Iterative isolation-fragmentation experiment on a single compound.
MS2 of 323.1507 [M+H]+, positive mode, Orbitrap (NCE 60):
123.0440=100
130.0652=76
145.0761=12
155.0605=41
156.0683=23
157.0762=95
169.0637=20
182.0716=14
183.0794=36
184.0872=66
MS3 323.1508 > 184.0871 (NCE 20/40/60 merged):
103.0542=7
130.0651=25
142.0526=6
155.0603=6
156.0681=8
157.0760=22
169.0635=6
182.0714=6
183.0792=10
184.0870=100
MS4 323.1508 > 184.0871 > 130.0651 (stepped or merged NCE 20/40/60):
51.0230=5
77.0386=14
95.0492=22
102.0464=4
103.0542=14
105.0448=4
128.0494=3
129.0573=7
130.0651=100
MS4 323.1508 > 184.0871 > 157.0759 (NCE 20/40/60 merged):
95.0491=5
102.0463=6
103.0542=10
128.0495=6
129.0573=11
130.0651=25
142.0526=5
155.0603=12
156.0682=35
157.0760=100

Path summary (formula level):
C18H19N4O2+ -(C7H9NO2)-> C11H10N3+ -(C2H2N2)-> C9H8N+
C18H19N4O2+ -(C7H9NO2)-> C11H10N3+ -(CHN)-> C10H9N2+
formula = C18H18N4O2
smiles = Cc1cc(C(=O)N2CCc3[nH]cnc3C2c2cccnc2)oc1C
